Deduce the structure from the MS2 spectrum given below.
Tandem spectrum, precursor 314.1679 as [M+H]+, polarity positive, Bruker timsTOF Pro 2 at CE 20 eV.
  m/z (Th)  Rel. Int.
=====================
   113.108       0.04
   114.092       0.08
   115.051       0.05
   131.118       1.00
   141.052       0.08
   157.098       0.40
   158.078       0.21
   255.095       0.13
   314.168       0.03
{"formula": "C15H21F2N3O2", "smiles": "CC(C)NC(=O)CCNC(=O)NCCc1ccc(F)cc1F"}
